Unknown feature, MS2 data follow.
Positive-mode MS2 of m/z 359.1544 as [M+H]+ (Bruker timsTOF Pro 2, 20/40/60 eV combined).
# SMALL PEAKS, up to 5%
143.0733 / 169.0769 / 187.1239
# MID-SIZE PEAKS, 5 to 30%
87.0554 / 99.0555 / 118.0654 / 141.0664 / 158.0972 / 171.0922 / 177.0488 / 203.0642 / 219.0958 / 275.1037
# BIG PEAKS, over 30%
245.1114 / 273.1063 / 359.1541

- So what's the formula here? C18H22N4O2S
- Propose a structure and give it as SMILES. CC(Sc1nccn1-c1ccccc1C(C)C)C(=O)N1CCNC1=O
